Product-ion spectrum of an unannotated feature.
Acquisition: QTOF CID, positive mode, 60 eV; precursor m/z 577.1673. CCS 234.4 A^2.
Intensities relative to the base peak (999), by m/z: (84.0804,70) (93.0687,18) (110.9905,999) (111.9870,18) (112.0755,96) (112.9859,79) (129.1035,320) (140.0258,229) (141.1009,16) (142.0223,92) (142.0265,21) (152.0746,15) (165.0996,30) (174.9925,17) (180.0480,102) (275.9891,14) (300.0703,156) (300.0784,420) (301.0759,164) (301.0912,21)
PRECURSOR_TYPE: [2M+Na]+. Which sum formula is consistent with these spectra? C13H15N3O2S. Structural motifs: amide, pyrrolidine, thiophene. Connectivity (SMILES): CCc1nc(C2CCCN2C(=O)c2ccsc2)no1.
